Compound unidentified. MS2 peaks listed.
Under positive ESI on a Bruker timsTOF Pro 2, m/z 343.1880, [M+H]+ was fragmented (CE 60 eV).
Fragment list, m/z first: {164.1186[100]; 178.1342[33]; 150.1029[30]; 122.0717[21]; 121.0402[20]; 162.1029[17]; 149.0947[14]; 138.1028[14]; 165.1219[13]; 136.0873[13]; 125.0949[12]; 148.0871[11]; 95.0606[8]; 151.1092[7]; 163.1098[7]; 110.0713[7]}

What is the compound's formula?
C17H22N6O2
Resolved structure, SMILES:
CC(C)c1nnc2n1CC(CNCc1nc(-c3ccco3)no1)CC2
